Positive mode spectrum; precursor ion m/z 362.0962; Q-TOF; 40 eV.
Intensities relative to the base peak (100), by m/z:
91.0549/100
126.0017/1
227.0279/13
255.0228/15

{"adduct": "[M+H]+", "candidate_formulas": "C20H15N3O2S (+1.2 ppm), C21H16NO3P (+5.9 ppm), C10H10F3N9O3 (+8.5 ppm); 113 CHNOPSFCl formulas within 10 ppm", "formula": "C20H15N3O2S", "precursor_ion": "C20H16N3O2S+", "fragments": "255.0228 C13H7N2O2S+; 227.0279 C12H7N2OS+; 91.0549 C7H7+", "rdbe": "15", "groups": "amide; benzene ring; thiophene; pyrimidine", "smiles": "c1c(Oc2ncnc3sccc23)cccc1C(=O)NCc1ccccc1"}
